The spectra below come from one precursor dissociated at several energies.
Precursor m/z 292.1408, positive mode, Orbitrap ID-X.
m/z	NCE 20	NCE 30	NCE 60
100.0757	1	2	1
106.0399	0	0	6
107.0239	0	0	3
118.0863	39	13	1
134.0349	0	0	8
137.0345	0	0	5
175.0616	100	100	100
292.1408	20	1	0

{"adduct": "[M+H]+", "formula": "C13H17N5O3", "smiles": "Cc1nc2ccc(NC(=O)N3CC(O)CC3CO)cn2n1"}
